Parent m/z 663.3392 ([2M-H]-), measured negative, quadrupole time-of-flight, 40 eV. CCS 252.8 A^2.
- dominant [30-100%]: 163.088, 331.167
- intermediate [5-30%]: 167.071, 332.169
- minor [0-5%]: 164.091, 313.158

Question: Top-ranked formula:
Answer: C18H24N2O4
Question: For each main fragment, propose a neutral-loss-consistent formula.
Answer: 331.167 C18H23N2O4-, 167.071 C9H11O3-, 163.088 C9H11N2O-
Question: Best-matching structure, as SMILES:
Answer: CCNC(=O)c1ccc(NC(=O)CC2(C(=O)O)CCCCC2)cc1
Question: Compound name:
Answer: 1-({[4-(ethylcarbamoyl)phenyl]carbamoyl}methyl)cyclohexane-1-carboxylic acid
